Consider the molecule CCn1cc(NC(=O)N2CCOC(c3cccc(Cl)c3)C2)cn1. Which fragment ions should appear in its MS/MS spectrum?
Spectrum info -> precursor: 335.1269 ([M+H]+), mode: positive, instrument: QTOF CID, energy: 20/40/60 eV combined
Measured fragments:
138.067 (100), 335.127 (57), 110.036 (37), 198.069 (19), 82.041 (3)
